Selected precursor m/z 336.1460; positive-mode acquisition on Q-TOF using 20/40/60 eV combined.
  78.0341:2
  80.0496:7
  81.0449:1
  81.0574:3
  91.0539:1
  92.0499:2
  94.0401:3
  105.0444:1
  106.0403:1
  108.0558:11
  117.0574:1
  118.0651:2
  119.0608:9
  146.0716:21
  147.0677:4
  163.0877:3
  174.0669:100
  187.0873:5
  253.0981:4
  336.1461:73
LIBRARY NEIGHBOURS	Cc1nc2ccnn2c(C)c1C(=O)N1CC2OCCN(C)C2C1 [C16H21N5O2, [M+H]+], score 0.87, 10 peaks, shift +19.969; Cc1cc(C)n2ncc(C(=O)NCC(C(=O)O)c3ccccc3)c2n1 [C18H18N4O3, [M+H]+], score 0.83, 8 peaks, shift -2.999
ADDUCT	[M+H]+
FORMULA	C18H17N5O2
PRECURSOR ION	C18H18N5O2+
FRAGMENTS	174.0669 C9H8N3O+, 163.0877 C9H11N2O+, 147.0677 C7H7N4+, 146.0716 C8H8N3+, 119.0608 C7H7N2+
SMILES	Cc1nc2ccnn2c(C)c1C(=O)Nc1ccc2c(c1)CCC(=O)N2
